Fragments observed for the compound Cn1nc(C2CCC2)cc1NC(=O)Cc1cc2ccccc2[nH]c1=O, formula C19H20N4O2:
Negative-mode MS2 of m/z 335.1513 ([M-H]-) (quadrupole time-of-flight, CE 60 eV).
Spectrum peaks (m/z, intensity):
184.0412 | 36% <C11H6NO2->
158.0614 | 100% <C10H8NO->
157.0533 | 15%
156.0457 | 16% <C10H6NO->
130.0662 | 31% <C9H8N->
129.0579 | 5% <C9H7N->
122.0721 | 16% <C6H8N3->
107.0488 | 8%
